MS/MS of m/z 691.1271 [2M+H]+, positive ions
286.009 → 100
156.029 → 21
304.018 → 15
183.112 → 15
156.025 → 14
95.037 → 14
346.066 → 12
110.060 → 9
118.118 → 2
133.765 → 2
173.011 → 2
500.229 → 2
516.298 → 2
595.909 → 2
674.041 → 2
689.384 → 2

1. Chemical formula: C13H13F2N3O4S
2. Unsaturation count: 8
3. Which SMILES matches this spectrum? CC(C)n1cc(S(=O)(=O)Nc2cc(F)c(C(=O)O)c(F)c2)cn1
4. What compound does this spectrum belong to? 2,6-difluoro-4-[1-(propan-2-yl)-1H-pyrazole-4-sulfonamido]benzoic acid
5. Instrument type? Bruker timsTOF Pro 2
6. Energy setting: 60 eV
7. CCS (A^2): 232.7
